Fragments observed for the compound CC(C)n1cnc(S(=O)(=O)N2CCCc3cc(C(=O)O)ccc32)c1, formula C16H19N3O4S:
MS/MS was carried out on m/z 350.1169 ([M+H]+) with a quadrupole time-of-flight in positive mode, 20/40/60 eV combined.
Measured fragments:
n,Mass,I
1,111.0920,36
2,117.0579,52
3,118.0657,45
4,130.0658,41
5,131.0732,23
6,132.0816,329
7,160.0761,201
8,176.0715,502
9,177.0793,1000
10,306.1281,150
11,332.1069,101
12,350.1175,183
CCS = 180.4
